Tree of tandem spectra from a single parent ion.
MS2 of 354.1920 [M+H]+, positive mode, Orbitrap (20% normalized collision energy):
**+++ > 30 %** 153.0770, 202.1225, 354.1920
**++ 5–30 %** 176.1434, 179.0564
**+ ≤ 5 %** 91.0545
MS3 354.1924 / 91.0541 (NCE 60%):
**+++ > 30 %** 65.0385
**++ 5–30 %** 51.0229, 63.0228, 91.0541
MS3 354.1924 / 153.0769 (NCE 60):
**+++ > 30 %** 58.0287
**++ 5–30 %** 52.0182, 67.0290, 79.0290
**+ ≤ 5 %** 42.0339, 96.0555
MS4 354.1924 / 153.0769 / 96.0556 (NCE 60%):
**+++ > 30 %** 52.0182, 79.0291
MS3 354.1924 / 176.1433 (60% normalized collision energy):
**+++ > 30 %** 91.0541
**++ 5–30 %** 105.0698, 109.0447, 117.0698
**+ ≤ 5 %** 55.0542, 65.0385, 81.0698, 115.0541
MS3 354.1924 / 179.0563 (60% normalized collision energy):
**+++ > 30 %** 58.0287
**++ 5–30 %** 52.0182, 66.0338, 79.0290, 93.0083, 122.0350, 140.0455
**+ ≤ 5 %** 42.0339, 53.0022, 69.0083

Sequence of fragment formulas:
C19H24N5O2+, minus C12H17N5O2 gives C7H7+
C19H24N5O2+, minus C13H15NO gives C6H9N4O+, minus C2H3NO gives C4H6N3+
C19H24N5O2+, minus C7H6N4O2 gives C12H18N+
C19H24N5O2+, minus C12H17N gives C7H7N4O2+
{"formula": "C19H23N5O2", "smiles": "C(=O)(Nc1ccc(C(=O)NC)nn1)N1CCCC1(C)Cc1ccccc1", "name": "6-[(2-benzyl-2-methylpyrrolidine-1-carbonyl)amino]-N-methylpyridazine-3-carboxamide"}
